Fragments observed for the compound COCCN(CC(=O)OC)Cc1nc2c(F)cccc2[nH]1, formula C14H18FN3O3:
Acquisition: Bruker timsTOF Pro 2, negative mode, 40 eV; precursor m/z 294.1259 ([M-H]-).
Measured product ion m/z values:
148.0444 : 999 (C8H5FN2-) / 149.0519 : 331 (C8H6FN2-) / 176.0630 : 180 (C9H7FN3-) / 202.0781 : 29 (C11H9FN3-) / 161.0512 : 24 (C9H6FN2-) / 202.0418 : 24 (C10H5FN3O-) / 129.0458 : 23 (C8H5N2-)
CCS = 169.3
